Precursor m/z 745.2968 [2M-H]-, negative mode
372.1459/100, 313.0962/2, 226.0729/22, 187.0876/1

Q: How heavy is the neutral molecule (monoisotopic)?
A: 373.1539
Q: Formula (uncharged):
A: C21H19N5O2
Q: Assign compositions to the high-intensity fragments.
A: 372.1459 C21H18N5O2-, 226.0729 C11H8N5O-
Q: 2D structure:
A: O=c1[nH]c(NC2CCCOc3ccccc32)nc2c1cnn2-c1ccccc1
Q: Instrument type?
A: Bruker timsTOF Pro 2
Q: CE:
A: 60 eV
Q: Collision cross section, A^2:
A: 284.8
